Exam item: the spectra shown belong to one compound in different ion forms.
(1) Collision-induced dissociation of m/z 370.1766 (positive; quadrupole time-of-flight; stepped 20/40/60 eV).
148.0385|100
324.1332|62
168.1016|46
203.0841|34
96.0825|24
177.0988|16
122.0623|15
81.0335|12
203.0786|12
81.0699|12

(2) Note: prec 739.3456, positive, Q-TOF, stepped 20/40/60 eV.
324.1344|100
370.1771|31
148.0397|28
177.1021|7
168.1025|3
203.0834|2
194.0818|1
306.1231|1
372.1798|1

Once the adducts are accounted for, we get 369.1693 from 370.1766 as [M+H]+; 369.1692 from 739.3456 as [2M+H]+.
Question: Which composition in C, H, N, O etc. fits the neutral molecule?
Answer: C20H23N3O4
Question: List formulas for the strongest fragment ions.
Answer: from the [M+H]+ precursor, 324.1332 C18H18N3O3+; 168.1016 C9H14NO2+; 148.0385 C8H6NO2+; 96.0825 C6H10N+
Question: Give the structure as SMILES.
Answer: c1ccc(N2CCCC2=O)cc1NC(=O)c1[nH]c(C)c(C(=O)OCC)c1C
